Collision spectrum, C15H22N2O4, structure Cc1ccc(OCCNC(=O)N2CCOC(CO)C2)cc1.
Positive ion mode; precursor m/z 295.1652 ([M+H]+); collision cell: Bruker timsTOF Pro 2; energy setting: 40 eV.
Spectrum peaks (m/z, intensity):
{[187.109,100%] C8H15N2O3+;[118.087,30%] C5H12NO2+;[113.072,16%] C5H9N2O+;[100.076,15%] C5H10NO+;[88.039,11%] C3H6NO2+;[70.029,8%] C3H4NO+;[144.067,8%] C6H10NO3+;[74.061,6%] C3H8NO+;[143.082,5%] C6H11N2O2+;[131.082,4%] C5H11N2O2+;[114.055,4%] C5H8NO2+}
